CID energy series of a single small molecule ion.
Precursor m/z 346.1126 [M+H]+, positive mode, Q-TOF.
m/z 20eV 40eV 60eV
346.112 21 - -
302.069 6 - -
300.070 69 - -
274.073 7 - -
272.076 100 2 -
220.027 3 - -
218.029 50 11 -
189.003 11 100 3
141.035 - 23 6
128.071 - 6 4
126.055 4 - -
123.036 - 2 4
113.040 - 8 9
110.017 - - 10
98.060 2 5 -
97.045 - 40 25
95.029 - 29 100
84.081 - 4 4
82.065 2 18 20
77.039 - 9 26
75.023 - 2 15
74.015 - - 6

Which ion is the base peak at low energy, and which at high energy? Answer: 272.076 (C12H15FNO3S+) and 95.029 (C6H4F+), respectively.
Fragments	300.070 C13H15FNO4S+, 272.076 C12H15FNO3S+, 218.029 C8H9FNO3S+, 189.003 C7H6FO3S+, 110.017 C6H3FO+, 97.045 C6H6F+, 95.029 C6H4F+, 82.065 C5H8N+
Formula	C15H20FNO5S
Smiles	CCOC(=O)C1CCN(S(=O)(=O)c2cc(F)ccc2OC)CC1
Name	ethyl 1-(5-fluoro-2-methoxybenzenesulfonyl)piperidine-4-carboxylate
